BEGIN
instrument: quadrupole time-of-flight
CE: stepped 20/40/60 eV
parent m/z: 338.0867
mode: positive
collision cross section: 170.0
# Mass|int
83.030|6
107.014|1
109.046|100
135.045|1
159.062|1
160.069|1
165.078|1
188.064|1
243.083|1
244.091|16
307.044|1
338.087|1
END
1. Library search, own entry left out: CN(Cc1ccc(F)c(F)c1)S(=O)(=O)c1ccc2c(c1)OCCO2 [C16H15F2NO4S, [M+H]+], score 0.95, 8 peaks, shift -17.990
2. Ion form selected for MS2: [M+H]+
3. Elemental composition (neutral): C16H16FNO4S
4. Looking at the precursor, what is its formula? C16H17FNO4S+
5. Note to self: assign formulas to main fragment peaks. 109.046 C7H6F+
6. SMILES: CN(Cc1ccccc1F)S(=O)(=O)c1ccc2c(c1)OCCO2
